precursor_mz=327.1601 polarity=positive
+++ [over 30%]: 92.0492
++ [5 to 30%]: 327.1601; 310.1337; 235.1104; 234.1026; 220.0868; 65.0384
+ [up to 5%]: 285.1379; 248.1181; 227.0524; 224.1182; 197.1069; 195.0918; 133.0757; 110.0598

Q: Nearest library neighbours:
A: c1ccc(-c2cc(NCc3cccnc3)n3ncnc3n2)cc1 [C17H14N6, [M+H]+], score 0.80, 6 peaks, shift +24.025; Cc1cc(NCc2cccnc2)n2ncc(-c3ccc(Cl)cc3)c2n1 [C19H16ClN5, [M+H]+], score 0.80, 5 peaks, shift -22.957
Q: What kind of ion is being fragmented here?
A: [M+H]+
Q: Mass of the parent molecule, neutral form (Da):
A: 326.1531
Q: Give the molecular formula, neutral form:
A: C21H18N4
Q: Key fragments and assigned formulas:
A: 310.1337 C21H16N3+, 235.1104 C15H13N3+, 234.1026 C15H12N3+, 220.0868 C14H10N3+, 92.0492 C6H6N+
Q: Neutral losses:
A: H3N (ammonia) to 310.1337
Q: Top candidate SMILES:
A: Cc1ccc2nc(NCc3cccnc3)nc(-c3ccccc3)c2c1
Q: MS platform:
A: Orbitrap ID-X
Q: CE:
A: NCE 45
